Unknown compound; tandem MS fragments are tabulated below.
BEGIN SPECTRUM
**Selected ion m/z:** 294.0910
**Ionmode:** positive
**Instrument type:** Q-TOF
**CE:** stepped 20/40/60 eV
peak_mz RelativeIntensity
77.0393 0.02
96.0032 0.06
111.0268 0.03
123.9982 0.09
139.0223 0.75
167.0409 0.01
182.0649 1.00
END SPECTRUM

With [M+H]+ as the ion type, we get M = 294.0910 - 1.0073 = 293.0837.
Searched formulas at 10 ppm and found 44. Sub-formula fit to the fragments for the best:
C8H18F2NO6P -0.9 ppm, 100%
C13H15N3O3S +1.1 ppm, 100%
C10H16FN3O4S -2.8 ppm, 100%
Tie-break: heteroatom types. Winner C13H15N3O3S (+1.1 ppm, RDBE 8); runner-up C8H18F2NO6P needs more element kinds.
With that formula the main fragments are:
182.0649 C9H12NOS+, loss of C4H4N2O2
139.0223 C7H7OS+, loss of C6H9N3O2
96.0032 C5H4S+, loss of C8H12N3O3
Possible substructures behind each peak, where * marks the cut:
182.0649 *CCNC(=O)c1ccc(CC)s1
139.0223 *C(=O)c1ccc(CC)s1
96.0032 *Cc1ccc(*)s1
This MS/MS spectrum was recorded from CCc1ccc(C(=O)NCCn2cnc(C(=O)O)c2)s1, which has the formula C13H15N3O3S.
